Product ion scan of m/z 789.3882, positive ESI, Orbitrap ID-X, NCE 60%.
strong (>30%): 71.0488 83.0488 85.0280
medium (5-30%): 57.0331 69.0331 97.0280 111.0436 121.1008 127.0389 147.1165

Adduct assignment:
[M+H]+
Give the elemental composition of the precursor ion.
C38H61O17+
Which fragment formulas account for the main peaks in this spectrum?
121.1008 C9H13+; 85.0280 C4H5O2+; 83.0488 C5H7O+; 71.0488 C4H7O+; 69.0331 C4H5O+
What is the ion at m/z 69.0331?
C4H5O+
From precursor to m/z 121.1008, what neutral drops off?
C29H48O17
Formula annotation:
C38H60O17
Note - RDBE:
9
Which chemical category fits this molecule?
Lipids and lipid-like molecules > Prenol lipids
Propose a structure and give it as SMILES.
O(C1OC(C)C(O)C(O)C1O)C1C(OC23CCC4C(CCC5C(C)(C(=O)OC6OC(CO)C(O)C(O)C6O)CCCC45C)(CC2=C)C3)OC(CO)C(O)C1O
Identify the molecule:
Dulcoside A
